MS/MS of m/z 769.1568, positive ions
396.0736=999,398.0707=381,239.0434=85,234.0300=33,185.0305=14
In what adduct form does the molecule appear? [2M+Na]+. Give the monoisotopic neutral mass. 373.0829. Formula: C18H16ClN3O4. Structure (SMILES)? COc1ccc(Cl)cc1NC(=O)CCn1[nH]c(=O)c2ccccc2c1=O. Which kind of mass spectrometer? Bruker timsTOF Pro 2. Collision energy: 60 eV. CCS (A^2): 251.3.
